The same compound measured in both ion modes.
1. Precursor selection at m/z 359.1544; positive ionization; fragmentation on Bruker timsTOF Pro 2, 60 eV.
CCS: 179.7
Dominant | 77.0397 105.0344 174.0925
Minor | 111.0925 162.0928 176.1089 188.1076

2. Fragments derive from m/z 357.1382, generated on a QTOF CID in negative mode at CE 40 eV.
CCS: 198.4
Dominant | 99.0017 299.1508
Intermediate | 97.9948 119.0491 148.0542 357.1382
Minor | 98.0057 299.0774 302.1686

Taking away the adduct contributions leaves 358.1471 from 359.1544 as [M+H]+; 358.1455 from 357.1382 as [M-H]-.
1. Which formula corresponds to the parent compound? C18H22N4O2S
2. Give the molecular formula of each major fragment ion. from the [M+H]+ precursor, 174.0925 C11H12NO+; 105.0344 C7H5O+; 77.0397 C6H5+
3. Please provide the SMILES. CC(C(=O)Nc1nccs1)N1CCCN(C(=O)c2ccccc2)CC1
4. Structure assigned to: 2-(4-benzoyl-1,4-diazepan-1-yl)-N-(1,3-thiazol-2-yl)propanamide
